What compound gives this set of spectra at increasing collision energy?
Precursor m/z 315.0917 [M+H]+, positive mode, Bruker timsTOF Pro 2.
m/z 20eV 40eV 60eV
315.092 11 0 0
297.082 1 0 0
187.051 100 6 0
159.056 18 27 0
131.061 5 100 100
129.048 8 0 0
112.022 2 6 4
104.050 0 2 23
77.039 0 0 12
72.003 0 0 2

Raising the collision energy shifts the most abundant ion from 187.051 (C10H7N2O2+) to 131.061 (C8H7N2+).
Q: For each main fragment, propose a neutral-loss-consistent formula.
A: 187.051 C10H7N2O2+, 159.056 C9H7N2O+, 131.061 C8H7N2+, 77.039 C6H5+
Q: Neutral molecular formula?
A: C15H14N4O2S
Q: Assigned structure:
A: c1nc2ccccc2n(CC(=O)NCc2nc(C)cs2)c1=O
